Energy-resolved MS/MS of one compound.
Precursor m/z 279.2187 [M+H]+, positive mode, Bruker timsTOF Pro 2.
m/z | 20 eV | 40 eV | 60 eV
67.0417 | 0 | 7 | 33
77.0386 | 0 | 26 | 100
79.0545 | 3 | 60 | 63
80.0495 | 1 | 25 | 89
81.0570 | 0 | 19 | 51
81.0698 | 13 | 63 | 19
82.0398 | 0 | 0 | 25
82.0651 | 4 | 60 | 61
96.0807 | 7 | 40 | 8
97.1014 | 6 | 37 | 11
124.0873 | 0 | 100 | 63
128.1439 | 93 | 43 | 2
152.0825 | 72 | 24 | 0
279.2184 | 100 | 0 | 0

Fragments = 152.0825 C7H10N3O+; 128.1439 C8H18N+; 124.0873 C6H10N3+; 97.1014 C7H13+; 96.0807 C6H10N+; 82.0651 C5H8N+; 82.0398 C3H4N3+; 81.0698 C6H9+
Formula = C15H26N4O
Smiles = CC1CCC(N(C)C(=O)CCCCc2c[nH]nn2)CC1
